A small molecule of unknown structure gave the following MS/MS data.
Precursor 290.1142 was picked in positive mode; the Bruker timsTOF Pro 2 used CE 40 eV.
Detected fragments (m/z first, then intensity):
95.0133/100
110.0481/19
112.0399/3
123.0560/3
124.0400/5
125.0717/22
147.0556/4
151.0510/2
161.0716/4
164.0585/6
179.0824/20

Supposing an [M+H]+ ion, M works out to 290.1142 - 1.0073 = 289.1069 Da.
10 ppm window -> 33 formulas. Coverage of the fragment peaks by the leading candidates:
C11H16FN3O5 -1.6 ppm, 93%
C14H15N3O4 +2.3 ppm, 95%
C9H16ClN7O2 +5.3 ppm, 93%
C8H16N7O3P +5.9 ppm, 93%
C11H19N3O4S -9.4 ppm, 93%
Given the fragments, C14H15N3O4 is the most plausible formula (+2.3 ppm; RDBE 9).
MS2 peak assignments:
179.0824 C9H11N2O2+, loss of C5H5NO2
164.0585 C8H8N2O2+, loss of C6H8NO2
161.0716 C9H9N2O+, loss of C5H7NO3
147.0556 C8H7N2O+, loss of C6H9NO3
125.0717 C6H9N2O+, loss of C8H7NO3
124.0400 C6H6NO2+, loss of C8H10N2O2
112.0399 C5H6NO2+, loss of C9H10N2O2
110.0481 C5H6N2O+, loss of C9H10NO3
95.0133 C5H3O2+, loss of C9H13N3O2
Annotation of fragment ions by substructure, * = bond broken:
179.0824 *CCC(=O)Nc1ccc(OC)nc1
164.0585 *CC(=O)Nc1ccc(OC)nc1
147.0556 *CCC(=O)Nc1ccc(*)nc1
125.0717 *Nc1ccc(OC)nc1
Identified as COc1ccc(NC(=O)CCNC(=O)c2ccoc2)cn1 (molecular formula C14H15N3O4).
